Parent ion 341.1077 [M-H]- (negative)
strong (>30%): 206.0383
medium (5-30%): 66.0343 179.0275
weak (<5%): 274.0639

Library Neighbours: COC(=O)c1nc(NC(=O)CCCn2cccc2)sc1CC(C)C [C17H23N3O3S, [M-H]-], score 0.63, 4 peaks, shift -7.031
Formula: C17H18N4O2S
Groups: amide, benzene ring, thiazole
Smiles: N(C(C)=O)c1ccc2nc(NC(=O)CCCn3cccc3)sc2c1
Instrument: Orbitrap ID-X
Collision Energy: 45% (normalized)
